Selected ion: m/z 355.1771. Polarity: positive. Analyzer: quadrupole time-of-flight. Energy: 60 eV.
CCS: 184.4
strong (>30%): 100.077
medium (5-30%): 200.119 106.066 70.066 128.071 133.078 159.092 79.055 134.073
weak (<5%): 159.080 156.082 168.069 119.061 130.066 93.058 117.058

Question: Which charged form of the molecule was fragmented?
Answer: [M+H]+
Question: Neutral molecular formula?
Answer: C19H22N4O3
Question: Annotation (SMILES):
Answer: O=C(CN1CCCC1C(=O)O)Nc1cc(C2CC2)nn1-c1ccccc1
